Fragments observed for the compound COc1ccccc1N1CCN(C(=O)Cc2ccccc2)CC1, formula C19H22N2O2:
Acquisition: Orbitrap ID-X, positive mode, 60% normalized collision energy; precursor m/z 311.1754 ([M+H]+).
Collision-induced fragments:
ions = [(70.065, 5, "C4H8N+"), (91.054, 100, "C7H7+"), (117.070, 6, "C9H9+"), (118.065, 18, "C8H8N+"), (119.073, 4, "C8H9N+"), (120.044, 18, "C7H6NO+"), (121.052, 18, "C7H7NO+"), (135.068, 4, "C8H9NO+"), (136.076, 4, "C8H10NO+"), (150.091, 53, "C9H12NO+"), (188.107, 4, "C12H14NO+"), (193.134, 16, "C11H17N2O+")]
